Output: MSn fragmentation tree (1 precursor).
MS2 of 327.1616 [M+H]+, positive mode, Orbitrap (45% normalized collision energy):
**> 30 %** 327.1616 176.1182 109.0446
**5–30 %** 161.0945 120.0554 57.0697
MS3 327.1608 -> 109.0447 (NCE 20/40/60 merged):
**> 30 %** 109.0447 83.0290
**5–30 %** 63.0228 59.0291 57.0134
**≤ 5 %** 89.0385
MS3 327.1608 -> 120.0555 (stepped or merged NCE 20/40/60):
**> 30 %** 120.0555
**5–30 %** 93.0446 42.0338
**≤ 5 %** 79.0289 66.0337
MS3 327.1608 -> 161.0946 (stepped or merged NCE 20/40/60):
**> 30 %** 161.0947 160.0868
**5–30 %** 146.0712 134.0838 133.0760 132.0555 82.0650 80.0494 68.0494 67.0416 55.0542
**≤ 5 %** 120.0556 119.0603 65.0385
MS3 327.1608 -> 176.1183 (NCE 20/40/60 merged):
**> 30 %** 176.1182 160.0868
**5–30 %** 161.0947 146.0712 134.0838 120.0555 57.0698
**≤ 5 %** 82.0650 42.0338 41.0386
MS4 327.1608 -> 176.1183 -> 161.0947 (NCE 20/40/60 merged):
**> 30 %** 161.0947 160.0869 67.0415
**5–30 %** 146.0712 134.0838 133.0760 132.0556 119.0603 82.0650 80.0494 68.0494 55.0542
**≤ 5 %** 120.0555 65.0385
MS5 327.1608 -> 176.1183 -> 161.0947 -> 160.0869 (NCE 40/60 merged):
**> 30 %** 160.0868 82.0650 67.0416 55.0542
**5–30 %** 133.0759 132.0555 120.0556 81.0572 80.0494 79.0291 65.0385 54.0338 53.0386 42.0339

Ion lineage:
C18H20FN4O+ -(C11H14N4O)-> C7H6F+
C18H20FN4O+ -(C12H14FNO)-> C6H6N3+
C18H20FN4O+ -(C9H9FNO)-> C9H11N3+
C18H20FN4O+ -(C8H6FNO)-> C10H14N3+ -(CH3)-> C9H11N3+ -(H)-> C9H10N3+
Write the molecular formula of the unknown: C18H19FN4O. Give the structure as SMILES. CC(C)(C)c1cn2nc(C(=O)NCc3ccccc3F)ccc2n1.
